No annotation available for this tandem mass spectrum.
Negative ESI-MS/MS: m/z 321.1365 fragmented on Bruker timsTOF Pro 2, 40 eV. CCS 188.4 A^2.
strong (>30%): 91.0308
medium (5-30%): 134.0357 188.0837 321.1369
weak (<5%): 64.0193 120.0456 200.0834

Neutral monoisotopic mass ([M-H]-): 321.1365 + 1.0073 = 322.1438 Da
formula_candidates=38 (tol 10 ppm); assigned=C18H18N4O2; error=+2.5 ppm; rdbe=12
Fragment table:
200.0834 C11H10N3O-, loss of C7H7NO
188.0837 C10H10N3O-, loss of C8H7NO
134.0357 C6H4N3O-, loss of C12H13NO
91.0308 C5H3N2-, loss of C13H14N2O2
The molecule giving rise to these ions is N#Cc1c[nH]c(C(=O)NC2CCN(C(=O)c3ccccc3)CC2)c1 (C18H18N4O2).
